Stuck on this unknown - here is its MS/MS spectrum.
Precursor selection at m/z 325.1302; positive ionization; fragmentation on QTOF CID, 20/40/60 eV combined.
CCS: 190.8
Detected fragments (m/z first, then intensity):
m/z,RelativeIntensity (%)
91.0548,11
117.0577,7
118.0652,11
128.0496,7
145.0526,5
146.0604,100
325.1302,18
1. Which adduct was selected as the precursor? [M+H]+
2. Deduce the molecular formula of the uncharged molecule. C17H16N4O3
3. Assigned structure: O=C(NCc1ccc2c(c1)CNC2=O)c1cc(=O)[nH]c(C2CC2)n1
